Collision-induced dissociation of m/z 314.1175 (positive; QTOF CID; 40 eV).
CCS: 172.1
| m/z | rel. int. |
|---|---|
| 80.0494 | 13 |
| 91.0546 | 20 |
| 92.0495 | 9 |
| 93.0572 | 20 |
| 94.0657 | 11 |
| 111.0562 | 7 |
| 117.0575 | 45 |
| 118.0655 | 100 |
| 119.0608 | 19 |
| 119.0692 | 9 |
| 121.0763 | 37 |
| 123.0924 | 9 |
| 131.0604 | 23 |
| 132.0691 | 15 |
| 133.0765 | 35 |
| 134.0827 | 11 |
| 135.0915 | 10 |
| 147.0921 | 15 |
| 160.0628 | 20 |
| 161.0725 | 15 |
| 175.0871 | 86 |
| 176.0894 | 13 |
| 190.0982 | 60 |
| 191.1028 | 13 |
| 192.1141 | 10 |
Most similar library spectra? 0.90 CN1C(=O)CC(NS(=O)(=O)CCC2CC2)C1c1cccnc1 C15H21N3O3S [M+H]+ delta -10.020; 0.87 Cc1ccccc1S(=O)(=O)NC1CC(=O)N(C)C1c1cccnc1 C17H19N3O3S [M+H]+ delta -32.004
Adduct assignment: [M+H]+
Monoisotopic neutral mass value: 313.1096
Determine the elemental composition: C13H19N3O4S
Fragment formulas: 190.0982 C10H12N3O+, 175.0871 C10H11N2O+, 160.0628 C9H8N2O+, 133.0765 C8H9N2+, 131.0604 C8H7N2+, 121.0763 C7H9N2+, 118.0655 C8H8N+, 117.0575 C8H7N+
Total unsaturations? 6
SMILES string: COCCS(=O)(=O)NC1CC(=O)N(C)C1c1cccnc1
